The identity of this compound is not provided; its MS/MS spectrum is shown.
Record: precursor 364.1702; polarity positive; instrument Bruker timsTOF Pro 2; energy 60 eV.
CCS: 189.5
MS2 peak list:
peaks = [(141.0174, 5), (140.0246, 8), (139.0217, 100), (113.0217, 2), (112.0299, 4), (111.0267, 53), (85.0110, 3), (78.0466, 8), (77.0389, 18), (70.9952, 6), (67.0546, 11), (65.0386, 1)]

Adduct [M+H]+ -> M = 364.1702 - 1.0073 = 363.1629 Da
Formula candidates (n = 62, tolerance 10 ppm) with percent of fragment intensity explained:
C16H30NO4PS -1.1 ppm, 100%
C16H22FN7S -3.4 ppm, 99%
C18H25N3O3S +3.5 ppm, 100%
C18H25F4NS -4.0 ppm, 98%
The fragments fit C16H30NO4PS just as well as C18H25N3O3S, but the true formula is C18H25N3O3S (+3.5 ppm, RDBE 8).
Sub-formulas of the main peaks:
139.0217 C7H7OS+, loss of C11H19N3O2
111.0267 C6H7S+, loss of C12H19N3O3
78.0466 C6H6+, loss of C12H20N3O3S
77.0389 C6H5+, loss of C12H21N3O3S
67.0546 C5H7+, loss of C13H19N3O3S
Fragment-to-structure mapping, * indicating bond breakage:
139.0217 *C(=O)c1cc(C)sc1C
111.0267 *c1cc(C)sc1C
Spectrum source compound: Cc1cc(C(=O)NC(c2nc(C(C)C)no2)C2CCOCC2)c(C)s1, C18H25N3O3S.
